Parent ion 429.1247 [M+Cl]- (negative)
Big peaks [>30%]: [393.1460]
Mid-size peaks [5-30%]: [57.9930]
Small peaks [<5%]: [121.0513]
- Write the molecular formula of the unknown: C20H19FN6O2
- Is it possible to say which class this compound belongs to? Quinolines and derivatives / Haloquinolines
- What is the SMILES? O=C(NO)c1cnc(N2CC3C(C2)C3NCc2ccc3cc(F)ccc3n2)nc1
- State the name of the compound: Nanatinostat
- MS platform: Orbitrap ID-X
- Collision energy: stepped or merged NCE 15/20/60
